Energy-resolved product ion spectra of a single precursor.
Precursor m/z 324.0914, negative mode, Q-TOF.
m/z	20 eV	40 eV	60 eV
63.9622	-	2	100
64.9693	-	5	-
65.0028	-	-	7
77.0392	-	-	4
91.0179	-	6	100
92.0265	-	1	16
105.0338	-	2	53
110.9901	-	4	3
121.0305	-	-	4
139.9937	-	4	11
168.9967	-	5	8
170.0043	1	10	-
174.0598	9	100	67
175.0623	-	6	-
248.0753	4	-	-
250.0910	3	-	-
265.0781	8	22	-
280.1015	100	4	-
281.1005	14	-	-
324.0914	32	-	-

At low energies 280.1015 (C14H18NO3S-) dominates the spectrum; 91.0179 (C6H3O-) does so at high energies.
PRECURSOR_TYPE:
[M-H]-
Which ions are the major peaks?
280.1015 C14H18NO3S-, 265.0781 C13H15NO3S-, 174.0598 C7H12NO2S-, 139.9937 C6H4O2S-, 105.0338 C7H5O-, 92.0265 C6H4O-, 91.0179 C6H3O-, 63.9622 O2S-
Molecular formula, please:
C15H19NO5S
What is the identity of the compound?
4-[(4-ethenylpiperidin-1-yl)sulfonyl]-3-methoxybenzoic acid
Translate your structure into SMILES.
C=CC1CCN(S(=O)(=O)c2ccc(C(=O)O)cc2OC)CC1
